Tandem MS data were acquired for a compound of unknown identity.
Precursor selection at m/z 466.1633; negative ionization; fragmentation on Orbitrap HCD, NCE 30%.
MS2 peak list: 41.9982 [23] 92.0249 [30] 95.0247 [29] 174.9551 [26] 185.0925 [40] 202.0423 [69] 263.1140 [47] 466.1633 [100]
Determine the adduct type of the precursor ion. [M-H]-
Candidate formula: C24H26ClN5O3
Functional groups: amide; aniline nitrogen; benzene ring; pyrimidine; aryl chloride
Annotated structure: O=C(CCCCCCNC(=O)c1cnc(N(c2ccccc2)c2ccccc2Cl)nc1)NO
What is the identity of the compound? Citarinostat
